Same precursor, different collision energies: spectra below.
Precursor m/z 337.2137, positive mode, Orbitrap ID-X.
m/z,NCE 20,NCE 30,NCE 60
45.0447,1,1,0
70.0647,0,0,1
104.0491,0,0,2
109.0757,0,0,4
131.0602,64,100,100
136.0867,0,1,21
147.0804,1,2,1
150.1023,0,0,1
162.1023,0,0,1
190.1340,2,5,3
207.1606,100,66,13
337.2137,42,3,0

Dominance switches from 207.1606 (C11H19N4+) to 131.0602 (C8H7N2+) across the collision energy range.
- In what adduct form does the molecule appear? [M+H]+
- Empirical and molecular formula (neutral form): C19H24N6
- Tentative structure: CCc1cc(N2CCC(NCc3ccc4nc[nH]c4c3)CC2)ncn1
